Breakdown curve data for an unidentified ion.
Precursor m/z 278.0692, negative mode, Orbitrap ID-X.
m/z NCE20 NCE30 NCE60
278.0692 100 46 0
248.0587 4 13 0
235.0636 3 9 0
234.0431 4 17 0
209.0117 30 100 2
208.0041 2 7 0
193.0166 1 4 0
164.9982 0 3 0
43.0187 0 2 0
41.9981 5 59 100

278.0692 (C13H13ClN3O2-) dominates at low energy and 41.9981 (CNO-) at high energy.
{"adduct": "[M-H]-", "fragments": "248.0587 C12H11ClN3O-, 234.0431 C11H9ClN3O-, 41.9981 CNO-", "formula": "C13H14ClN3O2", "name": "Imepitoin", "smiles": "O=C1N=C(N2CCOCC2)CN1c1ccc(Cl)cc1"}
